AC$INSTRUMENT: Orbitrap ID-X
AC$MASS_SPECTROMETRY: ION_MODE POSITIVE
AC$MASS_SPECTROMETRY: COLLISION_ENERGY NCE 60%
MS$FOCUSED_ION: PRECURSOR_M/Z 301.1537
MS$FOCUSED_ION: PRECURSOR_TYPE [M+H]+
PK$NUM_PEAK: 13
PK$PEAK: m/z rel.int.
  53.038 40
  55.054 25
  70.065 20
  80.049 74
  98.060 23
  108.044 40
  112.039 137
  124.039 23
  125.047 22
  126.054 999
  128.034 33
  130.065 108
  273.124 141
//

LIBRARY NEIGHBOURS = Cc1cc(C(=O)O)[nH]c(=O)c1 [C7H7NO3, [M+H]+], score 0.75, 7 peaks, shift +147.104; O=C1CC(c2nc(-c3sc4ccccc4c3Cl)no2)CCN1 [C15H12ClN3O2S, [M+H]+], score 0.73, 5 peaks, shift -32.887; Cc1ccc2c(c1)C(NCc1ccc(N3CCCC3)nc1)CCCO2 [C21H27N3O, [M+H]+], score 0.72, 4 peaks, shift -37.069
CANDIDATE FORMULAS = C13H24F3O2P (-0.6 ppm), C17H20N2O3 (-3.2 ppm), C11H25ClN2O5 (+4.1 ppm), C15H19F3N2O (+4.9 ppm); 16 CHNOPSFCl formulas within 5 ppm
FORMULA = C17H20N2O3
FRAGMENTS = 273.124 C15H17N2O3+, 130.065 C9H8N+, 126.054 C6H8NO2+
SMILES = CCOc1cn(C)c(C(=O)Nc2ccccc2CC)cc1=O
